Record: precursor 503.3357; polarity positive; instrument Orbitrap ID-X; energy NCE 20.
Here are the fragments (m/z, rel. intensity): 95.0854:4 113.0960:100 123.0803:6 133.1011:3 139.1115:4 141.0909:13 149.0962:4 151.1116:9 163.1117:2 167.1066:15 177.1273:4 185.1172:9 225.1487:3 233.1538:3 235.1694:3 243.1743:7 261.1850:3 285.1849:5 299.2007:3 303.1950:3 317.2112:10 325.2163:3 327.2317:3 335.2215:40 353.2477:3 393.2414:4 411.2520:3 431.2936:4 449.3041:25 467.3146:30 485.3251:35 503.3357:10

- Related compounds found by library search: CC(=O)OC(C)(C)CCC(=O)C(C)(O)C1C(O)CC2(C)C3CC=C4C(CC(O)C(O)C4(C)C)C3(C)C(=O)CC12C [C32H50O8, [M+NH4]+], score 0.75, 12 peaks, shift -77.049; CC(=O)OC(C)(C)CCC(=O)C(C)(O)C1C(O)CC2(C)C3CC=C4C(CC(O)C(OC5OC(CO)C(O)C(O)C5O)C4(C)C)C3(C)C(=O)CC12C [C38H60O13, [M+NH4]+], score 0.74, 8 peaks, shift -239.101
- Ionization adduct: [M+H-H2O]+
- Formula: C30H48O7
- formula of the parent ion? C30H47O6+
- Observed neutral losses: H2O (water) to 485.3251, H4O2 (two waters) to 467.3146
- Best-matching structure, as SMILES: CC(C)(O)CCC(=O)C(C)(O)C1C(O)CC2(C)C3CC=C4C(CC(O)C(O)C4(C)C)C3(C)C(=O)CC12C
- Compound: Cucurbitacin IIb
- Best-documented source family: Cucurbitaceae
